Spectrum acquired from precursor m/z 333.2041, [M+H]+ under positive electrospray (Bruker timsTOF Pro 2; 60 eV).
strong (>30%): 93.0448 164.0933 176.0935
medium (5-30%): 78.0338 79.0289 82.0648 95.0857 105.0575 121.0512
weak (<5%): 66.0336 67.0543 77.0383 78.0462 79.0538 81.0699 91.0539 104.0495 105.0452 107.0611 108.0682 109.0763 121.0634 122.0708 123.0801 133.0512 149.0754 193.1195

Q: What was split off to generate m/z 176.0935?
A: C8H15NO2
Q: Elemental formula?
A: C16H24N6O2
Q: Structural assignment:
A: C1CCCC(O)(CC(=O)NCc2nnc3ccc(N(C)C)nn23)C1
